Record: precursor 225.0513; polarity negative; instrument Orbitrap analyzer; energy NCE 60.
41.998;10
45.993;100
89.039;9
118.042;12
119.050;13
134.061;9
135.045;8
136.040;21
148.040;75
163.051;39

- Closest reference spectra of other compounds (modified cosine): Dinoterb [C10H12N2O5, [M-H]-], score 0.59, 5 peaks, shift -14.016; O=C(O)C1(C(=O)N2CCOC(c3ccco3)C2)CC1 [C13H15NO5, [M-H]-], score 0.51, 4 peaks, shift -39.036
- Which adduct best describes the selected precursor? [M-H]-
- Candidate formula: C9H10N2O5
- Major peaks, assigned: 163.051 C8H7N2O2-, 148.040 C8H6NO2-, 136.040 C7H6NO2-, 134.061 C8H8NO-, 119.050 C8H7O-, 118.042 C8H6O-, 89.039 C7H5-, 45.993 NO2-
- Chemical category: Carboxylic acids and derivatives / Amino acids, peptides, and analogues
- What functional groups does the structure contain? carboxylic acid; phenol; primary amine; nitro; benzene ring
- Any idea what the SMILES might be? NC(Cc1ccc(O)c([N+](=O)[O-])c1)C(=O)O
- What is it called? 3-Nitro-L-tyrosine
